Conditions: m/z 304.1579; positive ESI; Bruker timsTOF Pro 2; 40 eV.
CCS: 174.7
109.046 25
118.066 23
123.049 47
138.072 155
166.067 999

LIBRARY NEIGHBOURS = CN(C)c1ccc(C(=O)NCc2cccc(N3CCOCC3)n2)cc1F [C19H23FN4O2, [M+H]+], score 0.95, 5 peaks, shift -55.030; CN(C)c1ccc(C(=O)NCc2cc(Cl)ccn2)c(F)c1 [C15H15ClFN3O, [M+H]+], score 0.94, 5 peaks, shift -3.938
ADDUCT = [M+H]+
FORMULA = C15H18FN5O
FRAGMENTS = 166.067 C9H9FNO+; 138.072 C8H9FN+; 123.049 C7H6FN+
SMILES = CN(C)c1ccc(C(=O)Nc2nnc(C3CC3)n2C)cc1F
